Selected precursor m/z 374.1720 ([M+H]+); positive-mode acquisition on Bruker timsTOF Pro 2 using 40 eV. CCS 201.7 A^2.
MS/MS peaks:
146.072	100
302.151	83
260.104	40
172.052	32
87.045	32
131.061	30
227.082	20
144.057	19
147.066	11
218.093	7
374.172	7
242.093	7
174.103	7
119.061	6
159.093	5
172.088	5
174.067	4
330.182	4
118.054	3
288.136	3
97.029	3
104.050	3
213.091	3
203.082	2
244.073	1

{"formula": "C19H23N3O5", "smiles": "CC(C)OC1(c2nc(-c3ccc(N4CCCOC4=O)cc3)no2)CCOC1"}
